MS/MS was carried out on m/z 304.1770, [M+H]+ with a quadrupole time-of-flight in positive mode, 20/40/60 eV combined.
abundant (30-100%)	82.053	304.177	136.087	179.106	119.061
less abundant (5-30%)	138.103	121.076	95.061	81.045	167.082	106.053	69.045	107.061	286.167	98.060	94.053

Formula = C15H21N5O2
Smiles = Cc1nn(C)c(C)c1OCC(=O)N1CCCC1c1ncc[nH]1
